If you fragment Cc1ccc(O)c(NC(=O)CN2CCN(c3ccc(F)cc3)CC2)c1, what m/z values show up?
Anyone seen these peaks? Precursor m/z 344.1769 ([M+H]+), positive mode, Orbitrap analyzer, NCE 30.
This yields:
193.1134 [999] (C11H14FN2+) / 70.0649 [109] (C4H8N+) / 344.1754 [77] (C19H23FN3O2+) / 150.0713 [67] (C9H9FN+) / 195.1116 [34]
